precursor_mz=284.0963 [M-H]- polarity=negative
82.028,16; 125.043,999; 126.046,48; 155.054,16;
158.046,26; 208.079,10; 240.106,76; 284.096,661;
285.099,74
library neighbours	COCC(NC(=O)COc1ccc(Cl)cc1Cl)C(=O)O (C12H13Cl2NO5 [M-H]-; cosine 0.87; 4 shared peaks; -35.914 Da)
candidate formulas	C13H19NO4S (+0.3 ppm), C13H17ClFN3O (-3.0 ppm), C9H18F2N3O3P (-6.3 ppm), C10H18ClF2N3O2 (-7.0 ppm); 29 CHNOPSFCl formulas within 10 ppm
formula	C13H19NO4S
neutral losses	CO2 (carbon dioxide) to 240.106
smiles	COCCC(NC(=O)c1ccc(C(C)C)s1)C(=O)O
instrument	Bruker timsTOF Pro 2
collision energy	20 eV
ccs	186.8
